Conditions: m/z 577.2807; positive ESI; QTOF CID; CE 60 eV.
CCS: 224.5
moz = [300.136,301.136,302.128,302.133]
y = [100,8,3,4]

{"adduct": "[2M+Na]+", "neutral_mass": "277.1460", "formula": "C11H23N3O3S"}
